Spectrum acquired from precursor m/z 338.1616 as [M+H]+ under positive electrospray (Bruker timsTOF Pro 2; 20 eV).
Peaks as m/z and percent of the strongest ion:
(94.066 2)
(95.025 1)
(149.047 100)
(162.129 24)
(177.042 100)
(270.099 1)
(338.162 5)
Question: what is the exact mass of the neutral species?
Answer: 337.1539
Question: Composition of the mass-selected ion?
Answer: C18H20N5O2+
Question: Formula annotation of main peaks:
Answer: 177.042 C7H5N4O2+, 162.129 C11H16N+, 149.047 C6H5N4O+
Question: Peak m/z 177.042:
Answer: C7H5N4O2+
Question: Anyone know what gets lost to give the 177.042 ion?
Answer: C11H15N
Question: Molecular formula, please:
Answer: C18H19N5O2
Question: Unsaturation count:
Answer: 12
Question: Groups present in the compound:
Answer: amide, benzene ring, pyrazole
Question: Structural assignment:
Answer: c1cccc(N(C(=O)Cn2ncn3nccc3c2=O)C2CCCC2)c1
